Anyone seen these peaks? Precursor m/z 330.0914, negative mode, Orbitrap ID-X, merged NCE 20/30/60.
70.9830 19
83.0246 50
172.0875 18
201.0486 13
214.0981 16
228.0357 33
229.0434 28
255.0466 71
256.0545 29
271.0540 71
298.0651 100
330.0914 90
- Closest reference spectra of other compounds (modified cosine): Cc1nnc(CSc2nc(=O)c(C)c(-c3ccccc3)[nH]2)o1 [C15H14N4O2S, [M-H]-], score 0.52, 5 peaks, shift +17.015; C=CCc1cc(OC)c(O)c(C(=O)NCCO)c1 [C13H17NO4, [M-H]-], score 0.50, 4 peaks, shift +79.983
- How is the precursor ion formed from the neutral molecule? [M-H]-
- Give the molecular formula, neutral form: C16H17N3O3S
- Key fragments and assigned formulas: 298.0651 C15H12N3O2S-; 271.0540 C14H11N2O2S-; 228.0357 C12H8N2OS-
- Give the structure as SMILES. COc1cccc2c1N(C(=O)c1csc(NC(C)=O)n1)CCC2
